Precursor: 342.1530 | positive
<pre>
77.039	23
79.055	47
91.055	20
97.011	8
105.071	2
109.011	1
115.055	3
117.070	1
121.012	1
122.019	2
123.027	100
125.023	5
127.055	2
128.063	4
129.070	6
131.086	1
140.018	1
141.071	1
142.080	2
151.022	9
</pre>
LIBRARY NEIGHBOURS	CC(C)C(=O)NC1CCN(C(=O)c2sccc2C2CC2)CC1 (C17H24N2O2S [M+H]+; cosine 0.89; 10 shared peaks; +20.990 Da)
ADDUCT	[M+H]+
NEUTRAL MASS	341.1449
FORMULA	C20H23NO2S
DIAGNOSTIC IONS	77.039 = phenyl
GROUPS	amide, benzene ring, thiophene
SMILES	O=C(NCC1(c2ccccc2)CCOCC1)c1sccc1C1CC1
INSTRUMENT	Bruker timsTOF Pro 2
COLLISION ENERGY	60 eV
CCS	180.1
